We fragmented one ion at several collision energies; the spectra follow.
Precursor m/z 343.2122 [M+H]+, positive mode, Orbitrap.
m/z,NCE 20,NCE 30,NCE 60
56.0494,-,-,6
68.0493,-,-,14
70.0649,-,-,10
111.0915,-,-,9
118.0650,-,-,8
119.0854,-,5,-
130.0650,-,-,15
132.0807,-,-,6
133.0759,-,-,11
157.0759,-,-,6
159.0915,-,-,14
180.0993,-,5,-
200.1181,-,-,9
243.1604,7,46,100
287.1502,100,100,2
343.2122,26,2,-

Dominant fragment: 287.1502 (C15H19N4O2+) at low energy, 243.1604 (C14H19N4+) at high energy.
1. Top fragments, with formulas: 287.1502 C15H19N4O2+, 243.1604 C14H19N4+, 159.0915 C10H11N2+, 133.0759 C8H9N2+, 70.0649 C4H8N+, 68.0493 C4H6N+
2. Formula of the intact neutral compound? C19H26N4O2
3. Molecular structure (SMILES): Cc1cc(N2CCN(C(=O)OC(C)(C)C)CC2)n(-c2ccccc2)n1
